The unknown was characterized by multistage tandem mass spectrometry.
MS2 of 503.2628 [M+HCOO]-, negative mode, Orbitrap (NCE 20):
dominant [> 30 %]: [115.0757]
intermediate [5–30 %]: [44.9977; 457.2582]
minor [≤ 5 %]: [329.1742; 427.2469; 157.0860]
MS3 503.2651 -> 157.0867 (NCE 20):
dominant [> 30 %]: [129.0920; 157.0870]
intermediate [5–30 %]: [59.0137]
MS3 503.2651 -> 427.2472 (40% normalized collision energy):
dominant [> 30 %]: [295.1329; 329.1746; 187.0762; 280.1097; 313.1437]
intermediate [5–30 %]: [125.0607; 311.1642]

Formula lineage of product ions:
C28H39O8- -(C20H26O5)-> C8H13O3-
C28H39O8- -(C2H4O3)-> C26H35O5-
1. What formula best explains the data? C27H38O6
2. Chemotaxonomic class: Pregnane steroids
3. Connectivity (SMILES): CC12CC(O)C3C(CCC4=CC(=O)C=CC43C)C1CCC2(O)C(=O)COC(=O)CC(C)(C)C
4. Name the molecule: prednisolone tebutate
